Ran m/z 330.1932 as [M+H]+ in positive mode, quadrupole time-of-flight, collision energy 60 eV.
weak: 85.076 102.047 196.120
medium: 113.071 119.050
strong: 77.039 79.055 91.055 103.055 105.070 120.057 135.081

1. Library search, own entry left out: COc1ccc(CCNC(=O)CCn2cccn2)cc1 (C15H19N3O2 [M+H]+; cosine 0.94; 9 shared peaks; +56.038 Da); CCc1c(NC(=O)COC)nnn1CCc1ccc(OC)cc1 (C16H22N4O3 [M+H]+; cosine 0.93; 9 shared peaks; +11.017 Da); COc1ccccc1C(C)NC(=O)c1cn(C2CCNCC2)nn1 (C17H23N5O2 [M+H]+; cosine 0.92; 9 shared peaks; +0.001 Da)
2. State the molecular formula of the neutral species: C17H23N5O2
3. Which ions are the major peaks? 135.081 C9H11O+; 119.050 C8H7O+; 113.071 C5H9N2O+; 105.070 C8H9+; 103.055 C8H7+; 91.055 C7H7+; 79.055 C6H7+; 77.039 C6H5+
4. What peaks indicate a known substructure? 91.055 = benzyl/tropylium, 77.039 = phenyl
5. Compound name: 1-[1-(3-methoxyphenyl)ethyl]-4-(1-methyl-1H-1,2,3-triazole-5-carbonyl)piperazine
6. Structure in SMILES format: COc1cccc(C(C)N2CCN(C(=O)c3cnnn3C)CC2)c1
